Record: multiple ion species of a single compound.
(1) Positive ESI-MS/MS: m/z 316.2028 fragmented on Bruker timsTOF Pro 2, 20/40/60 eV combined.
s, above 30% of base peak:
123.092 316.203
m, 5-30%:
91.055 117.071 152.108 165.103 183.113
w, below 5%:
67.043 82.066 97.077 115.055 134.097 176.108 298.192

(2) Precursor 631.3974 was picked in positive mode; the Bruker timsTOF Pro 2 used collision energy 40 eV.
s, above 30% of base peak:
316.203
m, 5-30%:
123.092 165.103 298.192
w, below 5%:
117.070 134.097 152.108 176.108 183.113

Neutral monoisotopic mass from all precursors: 315.1955 from 316.2028 as [M+H]+, 315.1951 from 631.3974 as [2M+H]+.
FORMULA: C18H25N3O2
FRAGMENTS: from the [2M+H]+ precursor, 316.203 C18H26N3O2+; 298.192 C18H24N3O+; 165.103 C9H13N2O+; 152.108 C9H14NO+; 123.092 C7H11N2+
SMILES: OC(CNC(=O)CC(C)c1c(C)n[nH]c1C)Cc1ccccc1
NAME: 3-(3,5-dimethyl-1H-pyrazol-4-yl)-N-(2-hydroxy-3-phenylpropyl)butanamide
